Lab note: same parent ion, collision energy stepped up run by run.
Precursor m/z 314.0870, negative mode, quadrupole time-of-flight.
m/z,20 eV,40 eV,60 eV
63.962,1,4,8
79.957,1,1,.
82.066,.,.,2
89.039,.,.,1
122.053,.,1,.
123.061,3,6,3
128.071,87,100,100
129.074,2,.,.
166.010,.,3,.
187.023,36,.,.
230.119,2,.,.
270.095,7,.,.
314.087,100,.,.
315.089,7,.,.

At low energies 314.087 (C14H17FNO4S-) dominates the spectrum; 128.071 (C6H10NO2-) does so at high energies.
Which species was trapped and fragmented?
[M-H]-
Assign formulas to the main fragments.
187.023 C8H8FO2S-; 128.071 C6H10NO2-
Composition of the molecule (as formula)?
C14H18FNO4S
Write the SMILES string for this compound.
C1(C(=O)O)CCCCN1S(=O)(=O)Cc1ccc(C)cc1F
